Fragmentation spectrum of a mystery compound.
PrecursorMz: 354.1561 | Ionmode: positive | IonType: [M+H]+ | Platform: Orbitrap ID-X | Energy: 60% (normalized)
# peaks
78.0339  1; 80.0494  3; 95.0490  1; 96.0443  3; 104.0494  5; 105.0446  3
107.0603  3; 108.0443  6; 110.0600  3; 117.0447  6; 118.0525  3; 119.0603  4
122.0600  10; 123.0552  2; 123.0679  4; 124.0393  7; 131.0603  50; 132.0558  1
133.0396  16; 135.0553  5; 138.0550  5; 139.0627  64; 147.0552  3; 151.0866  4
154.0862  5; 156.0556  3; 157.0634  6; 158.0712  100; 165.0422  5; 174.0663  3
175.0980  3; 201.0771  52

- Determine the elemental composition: C18H19N5O3
- Tentative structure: COc1ccc(OC)c(NC(=O)NCc2cccnc2-n2ccnc2)c1
